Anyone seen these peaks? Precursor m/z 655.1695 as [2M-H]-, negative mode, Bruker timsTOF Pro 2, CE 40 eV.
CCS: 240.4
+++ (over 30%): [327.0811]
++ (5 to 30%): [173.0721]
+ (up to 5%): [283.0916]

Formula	C17H16N2O3S
Rdbe	11
Smiles	c1ccc2c(C(=O)NC(CC(=O)O)c3cccs3)cn(C)c2c1
Name	3-[(1-methyl-1H-indol-3-yl)formamido]-3-(thiophen-2-yl)propanoic acid
